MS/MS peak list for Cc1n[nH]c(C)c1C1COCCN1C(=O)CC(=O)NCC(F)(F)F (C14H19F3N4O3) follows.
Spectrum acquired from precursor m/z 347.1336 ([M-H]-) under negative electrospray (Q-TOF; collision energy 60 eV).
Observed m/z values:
68.9956 (69, CF3-), 95.0616 (21, C5H7N2-), 102.0158 (18, C4H2F2N-), 120.0267 (15, C4H4F2NO-), 120.0570 (39, C6H6N3-), 122.0225 (100, C4H3F3N-), 137.0721 (23, C7H9N2O-), 150.1034 (19, C8H12N3-)
